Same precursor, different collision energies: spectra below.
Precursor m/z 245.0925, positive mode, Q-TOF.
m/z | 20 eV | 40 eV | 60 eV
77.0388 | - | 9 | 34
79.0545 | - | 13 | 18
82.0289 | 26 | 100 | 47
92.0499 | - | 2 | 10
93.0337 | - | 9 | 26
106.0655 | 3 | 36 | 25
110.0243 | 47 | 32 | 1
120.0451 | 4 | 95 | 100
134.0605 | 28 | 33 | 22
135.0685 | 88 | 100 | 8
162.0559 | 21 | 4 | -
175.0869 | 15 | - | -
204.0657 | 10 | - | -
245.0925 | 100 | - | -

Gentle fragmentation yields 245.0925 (C13H13N2O3+) as the main ion, while stronger fragmentation makes 120.0451 (C7H6NO+) the main ion.
{"adduct": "[M+H]+", "fragments": "175.0869 C10H11N2O+; 162.0559 C9H8NO2+; 135.0685 C8H9NO+; 134.0605 C8H8NO+; 120.0451 C7H6NO+; 110.0243 C5H4NO2+; 106.0655 C7H8N+; 93.0337 C6H5O+", "formula": "C13H12N2O3", "smiles": "Cc1cc(C(=O)N2CCOc3ccccc32)on1"}
